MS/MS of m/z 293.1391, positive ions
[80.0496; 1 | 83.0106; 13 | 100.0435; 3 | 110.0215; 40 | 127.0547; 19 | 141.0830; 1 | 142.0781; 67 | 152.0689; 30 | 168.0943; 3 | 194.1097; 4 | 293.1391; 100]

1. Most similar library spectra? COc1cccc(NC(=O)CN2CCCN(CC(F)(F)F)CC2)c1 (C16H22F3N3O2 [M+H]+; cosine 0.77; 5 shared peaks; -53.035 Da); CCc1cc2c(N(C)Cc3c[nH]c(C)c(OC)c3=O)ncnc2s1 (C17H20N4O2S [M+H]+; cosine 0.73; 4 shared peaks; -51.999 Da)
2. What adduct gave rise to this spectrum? [M+H]+
3. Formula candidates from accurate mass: C13H21FO6 (-1.3 ppm), C17H16N4O (-2.0 ppm), C12H16F4N4 (+2.4 ppm), C17H21FOS (+7.2 ppm); 25 CHNOPSFCl formulas within 10 ppm
4. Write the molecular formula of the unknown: C12H16F4N4
5. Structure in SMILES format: CCc1ncnc(NC2CC(NCC(F)(F)F)C2)c1F
6. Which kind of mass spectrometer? Bruker timsTOF Pro 2
7. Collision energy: 20/40/60 eV combined
8. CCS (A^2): 162.0
